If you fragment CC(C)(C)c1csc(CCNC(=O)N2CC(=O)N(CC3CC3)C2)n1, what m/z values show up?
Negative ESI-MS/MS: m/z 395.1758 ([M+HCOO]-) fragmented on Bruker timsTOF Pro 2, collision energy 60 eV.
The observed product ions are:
above 30% of base peak	97.000,154.069
below 5%	98.008,139.087
CCS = 202.1
